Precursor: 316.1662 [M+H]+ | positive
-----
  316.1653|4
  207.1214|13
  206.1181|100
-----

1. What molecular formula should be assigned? C17H21N3O3
2. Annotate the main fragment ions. 206.1181 C12H16NO2+
3. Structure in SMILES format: COc1cc2c(cc1OC)CN(Cc1nnc(C3CC3)o1)CC2
4. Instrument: Bruker timsTOF Pro 2
5. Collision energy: 20 eV
6. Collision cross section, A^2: 182.9
